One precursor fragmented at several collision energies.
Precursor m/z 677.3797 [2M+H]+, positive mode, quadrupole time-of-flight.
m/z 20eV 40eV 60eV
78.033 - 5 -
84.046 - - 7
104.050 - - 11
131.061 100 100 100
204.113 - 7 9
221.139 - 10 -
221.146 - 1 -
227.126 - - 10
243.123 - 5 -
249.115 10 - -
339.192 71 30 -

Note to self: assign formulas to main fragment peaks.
339.192 C18H23N6O+; 249.115 C15H13N4+; 131.061 C8H7N2+; 104.050 C7H6N+
Anyone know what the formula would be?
C18H22N6O
Which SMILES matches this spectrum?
CCn1nccc1C1NC(=O)CCC1NCc1cnn2ccccc12
